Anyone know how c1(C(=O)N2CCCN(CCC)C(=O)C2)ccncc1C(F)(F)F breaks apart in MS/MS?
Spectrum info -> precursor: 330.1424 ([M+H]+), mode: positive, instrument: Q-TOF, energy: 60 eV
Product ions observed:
86.0965 5
98.0966 7
119.0107 15
126.0157 14
131.0247 12
146.0218 100
148.0370 22
174.0167 60
CCS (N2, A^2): 166.9
